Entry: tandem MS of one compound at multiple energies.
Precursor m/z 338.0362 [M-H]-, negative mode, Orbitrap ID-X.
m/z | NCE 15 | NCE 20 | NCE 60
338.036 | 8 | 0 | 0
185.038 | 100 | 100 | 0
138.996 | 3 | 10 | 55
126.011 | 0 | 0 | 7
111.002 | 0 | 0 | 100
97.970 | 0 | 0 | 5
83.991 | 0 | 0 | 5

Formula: C14H14ClN3O3S
Smiles: CCOC(=O)c1sc(NC(=O)Nc2cccc(Cl)c2)nc1C
